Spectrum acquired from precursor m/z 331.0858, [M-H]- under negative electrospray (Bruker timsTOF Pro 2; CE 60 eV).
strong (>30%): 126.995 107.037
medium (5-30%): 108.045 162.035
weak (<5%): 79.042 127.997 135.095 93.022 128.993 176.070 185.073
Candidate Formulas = C10H16F4N4O2S (+0.2 ppm), C17H17ClN2O3 (+0.9 ppm), C11H18F2O9 (+3.6 ppm), C10H19F3N4OS2 (-6.5 ppm), C10H22ClFN4OS2 (+7.0 ppm); 81 CHNOPSFCl formulas within 10 ppm
Formula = C17H17ClN2O3
Fragments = 126.995 C6H4ClO-, 108.045 C6H6NO-
Smiles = Cc1cc(=O)c(C(=O)N2CCC(Oc3cccc(Cl)c3)C2)c[nH]1
Name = 5-[3-(3-chlorophenoxy)pyrrolidine-1-carbonyl]-2-methyl-1,4-dihydropyridin-4-one
